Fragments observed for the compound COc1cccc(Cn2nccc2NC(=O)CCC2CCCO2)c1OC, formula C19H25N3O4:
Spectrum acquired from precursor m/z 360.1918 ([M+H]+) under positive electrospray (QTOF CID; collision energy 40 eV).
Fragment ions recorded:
**abundant (> 30 %)** 136.052 [C6H6N3O+]
**less abundant (5–30 %)** 91.055 [C7H7+] / 135.045 [C8H7O2+] / 151.076 [C9H11O2+]
**low abundance (≤ 5 %)** 121.065 [C8H9O+] / 123.081 [C8H11O+]
CCS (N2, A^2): 185.3
